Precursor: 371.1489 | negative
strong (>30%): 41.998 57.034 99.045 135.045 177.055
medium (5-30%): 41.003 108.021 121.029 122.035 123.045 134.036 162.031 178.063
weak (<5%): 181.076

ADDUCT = [M-H]-
FORMULA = C21H24O6
CLASS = Phenylpropanoids and polyketides > Diarylheptanoids > Linear diarylheptanoids
NP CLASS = Shikimates and Phenylpropanoids; Diarylheptanoids
NAME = Tetrahydrocurcumin
SMILES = COc1cc(CCC(=O)CC(=O)CCc2ccc(O)c(OC)c2)ccc1O
REPORTED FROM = Curcuma longa
INSTRUMENT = Orbitrap ID-X
COLLISION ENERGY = NCE 60
